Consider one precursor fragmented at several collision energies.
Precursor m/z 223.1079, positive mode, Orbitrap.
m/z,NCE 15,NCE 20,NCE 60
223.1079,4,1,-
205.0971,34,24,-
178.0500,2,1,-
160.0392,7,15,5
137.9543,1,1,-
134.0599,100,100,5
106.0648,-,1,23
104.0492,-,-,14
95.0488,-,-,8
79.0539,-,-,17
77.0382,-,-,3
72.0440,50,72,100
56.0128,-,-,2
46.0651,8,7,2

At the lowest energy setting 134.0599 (C8H8NO+) is the base peak; at the highest, 72.0440 (C3H6NO+) is.
- Which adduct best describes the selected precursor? [M+H]+
- Fragment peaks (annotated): 205.0971 C11H13N2O2+, 160.0392 C9H6NO2+, 134.0599 C8H8NO+, 106.0648 C7H8N+, 104.0492 C7H6N+, 79.0539 C6H7+, 72.0440 C3H6NO+
- Write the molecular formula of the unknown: C11H14N2O3
- Structure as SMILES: Cc1ccc(NC(=O)N(C)C)c(C(=O)O)c1
